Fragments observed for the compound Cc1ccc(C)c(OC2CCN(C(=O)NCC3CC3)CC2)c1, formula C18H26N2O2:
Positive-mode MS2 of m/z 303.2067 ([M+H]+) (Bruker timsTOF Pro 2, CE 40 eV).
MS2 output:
>30%: 84.0813 [C5H10N+], 105.0707 [C8H9+], 135.0814 [C9H11O+], 161.0971 [C11H13O+]. 5-30%: 110.0609 [C6H8NO+], 121.0661 [C8H9O+], 123.0814 [C8H11O+], 204.1031 [C12H14NO2+].
CCS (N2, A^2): 181.8
